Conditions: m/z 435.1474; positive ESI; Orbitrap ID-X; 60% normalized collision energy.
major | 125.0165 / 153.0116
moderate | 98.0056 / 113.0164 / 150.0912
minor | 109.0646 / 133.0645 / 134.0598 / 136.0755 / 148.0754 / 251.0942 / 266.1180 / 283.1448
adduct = [M+H]+
neutral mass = 434.1413
formula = C23H22N4O3S
smiles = COc1ccc(C2=NN(C(=O)CSc3ncccn3)C(c3ccc(OC)cc3)C2)cc1
